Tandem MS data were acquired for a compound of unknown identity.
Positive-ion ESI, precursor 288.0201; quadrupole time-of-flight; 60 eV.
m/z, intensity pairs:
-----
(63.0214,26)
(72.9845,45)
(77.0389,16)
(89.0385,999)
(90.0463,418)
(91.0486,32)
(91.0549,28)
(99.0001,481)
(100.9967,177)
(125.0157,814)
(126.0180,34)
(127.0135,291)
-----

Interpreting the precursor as [M+H]+ gives M = 288.0201 - 1.0073, i.e. 287.0128 Da.
Elemental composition C10H10ClN3O3S (-1.1 ppm, RDBE 7), picked from 49 formulas within 10 ppm.
MS2 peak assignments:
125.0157 C7H6Cl+, loss of C3H5N3O3S; chlorobenzyl
90.0463 C7H6+, loss of C3H5ClN3O3S
89.0385 C7H5+, loss of C3H6ClN3O3S
The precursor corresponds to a C10H10ClN3O3S species with structure Cc1ccc(Cl)c(S(=O)(=O)Nc2nonc2C)c1.
